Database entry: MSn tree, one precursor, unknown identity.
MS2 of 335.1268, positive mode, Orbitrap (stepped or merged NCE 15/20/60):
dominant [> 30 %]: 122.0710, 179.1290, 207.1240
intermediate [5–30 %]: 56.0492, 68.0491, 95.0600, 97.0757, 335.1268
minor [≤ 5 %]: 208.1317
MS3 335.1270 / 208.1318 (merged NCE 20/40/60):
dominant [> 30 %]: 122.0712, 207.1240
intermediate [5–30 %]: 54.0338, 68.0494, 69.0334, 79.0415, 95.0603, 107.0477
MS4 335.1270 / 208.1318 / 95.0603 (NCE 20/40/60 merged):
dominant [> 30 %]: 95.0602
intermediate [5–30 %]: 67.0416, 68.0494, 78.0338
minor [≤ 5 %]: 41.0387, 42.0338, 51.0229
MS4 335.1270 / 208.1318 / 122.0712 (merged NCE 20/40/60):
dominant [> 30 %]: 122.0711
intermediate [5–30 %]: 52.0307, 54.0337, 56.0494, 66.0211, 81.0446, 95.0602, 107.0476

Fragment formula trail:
C16H20ClN4O2+, minus C6H4ClO gives C10H16N4O+, minus C5H9N2O gives C5H7N2+
C16H20ClN4O2+, minus C6H4ClO gives C10H16N4O+, minus C4H8NO gives C6H8N3+
1. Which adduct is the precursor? [M+H]+
2. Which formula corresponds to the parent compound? C16H19ClN4O2
3. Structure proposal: Cc1c(C=NNC(=O)C(C)(C)Oc2ccc(Cl)cc2)cnn1C
